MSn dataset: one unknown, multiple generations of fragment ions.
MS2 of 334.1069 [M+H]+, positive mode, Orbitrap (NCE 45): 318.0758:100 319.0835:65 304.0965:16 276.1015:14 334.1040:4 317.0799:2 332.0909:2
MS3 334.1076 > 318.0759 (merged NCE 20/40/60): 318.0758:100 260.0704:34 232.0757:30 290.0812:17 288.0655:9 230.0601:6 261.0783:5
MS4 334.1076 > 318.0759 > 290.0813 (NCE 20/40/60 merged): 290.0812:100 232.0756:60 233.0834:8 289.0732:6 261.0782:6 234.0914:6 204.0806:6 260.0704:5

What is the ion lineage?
C20H16NO4+ -(CH4)-> C19H12NO4+ -(CO)-> C18H12NO3+
{"formula": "C20H15NO4", "smiles": "CN1Cc2c(ccc3c2OCO3)-c2ccc3cc4c(cc3c21)OCO4", "name": "Dihydrosanguinarine"}
